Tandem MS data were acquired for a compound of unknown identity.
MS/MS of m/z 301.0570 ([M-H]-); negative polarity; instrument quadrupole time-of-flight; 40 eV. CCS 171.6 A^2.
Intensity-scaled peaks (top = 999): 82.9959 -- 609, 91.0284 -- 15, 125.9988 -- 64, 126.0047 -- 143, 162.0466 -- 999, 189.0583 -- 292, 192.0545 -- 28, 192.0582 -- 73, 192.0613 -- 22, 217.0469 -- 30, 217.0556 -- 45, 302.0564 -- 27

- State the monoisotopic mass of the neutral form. 302.0638
- Precursor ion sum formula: C14H10FN4OS-
- Note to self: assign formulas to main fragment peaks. 189.0583 C9H6FN4-; 162.0466 C8H5FN3-; 82.9959 C4H3S-
- What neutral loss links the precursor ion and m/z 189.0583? C5H4OS
- Elemental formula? C14H11FN4OS
- Proposed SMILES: O=C(NCc1nc(-c2ccc(F)cc2)n[nH]1)c1cccs1
- What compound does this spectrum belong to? N-{[3-(4-fluorophenyl)-1H-1,2,4-triazol-5-yl]methyl}thiophene-2-carboxamide
